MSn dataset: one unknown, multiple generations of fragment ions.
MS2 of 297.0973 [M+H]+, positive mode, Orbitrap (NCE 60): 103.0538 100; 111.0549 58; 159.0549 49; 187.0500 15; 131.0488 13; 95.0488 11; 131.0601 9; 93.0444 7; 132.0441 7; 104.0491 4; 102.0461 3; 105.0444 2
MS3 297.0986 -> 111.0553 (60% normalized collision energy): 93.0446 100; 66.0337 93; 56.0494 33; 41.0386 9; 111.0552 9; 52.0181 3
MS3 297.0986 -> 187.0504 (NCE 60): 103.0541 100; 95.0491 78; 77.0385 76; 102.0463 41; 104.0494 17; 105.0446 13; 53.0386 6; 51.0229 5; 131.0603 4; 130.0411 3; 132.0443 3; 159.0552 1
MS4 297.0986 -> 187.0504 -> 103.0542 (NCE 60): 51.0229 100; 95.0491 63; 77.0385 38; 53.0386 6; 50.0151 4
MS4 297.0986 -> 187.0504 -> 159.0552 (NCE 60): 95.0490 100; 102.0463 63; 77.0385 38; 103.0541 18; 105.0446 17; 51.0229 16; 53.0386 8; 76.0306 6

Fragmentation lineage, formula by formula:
C15H13N4O3+ -(C10H6N2O2)-> C5H7N2O+
C15H13N4O3+ -(C5H6N2O)-> C10H7N2O2+ -(CO)-> C9H7N2O+
Predicted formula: C15H12N4O3
Suggested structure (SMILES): O=C(Cc1n[nH]c(=O)c2ccccc12)Nc1ccc[nH]c1=O
